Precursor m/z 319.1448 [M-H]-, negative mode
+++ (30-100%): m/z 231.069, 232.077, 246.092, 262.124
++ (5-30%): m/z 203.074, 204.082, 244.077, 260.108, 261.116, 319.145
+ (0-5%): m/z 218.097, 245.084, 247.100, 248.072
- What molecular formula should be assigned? C20H20N2O2
- Formula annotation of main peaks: 262.124 C18H16NO-, 246.092 C17H12NO-, 231.069 C16H9NO-
- SMILES: COc1cccc(-c2[nH]c3ccccc3c2C2CCC(=O)N2C)c1
- Which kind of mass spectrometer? Orbitrap ID-X, MSn scans merged into one pseudo-MS2
- Which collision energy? merged NCE 20/40/45/60
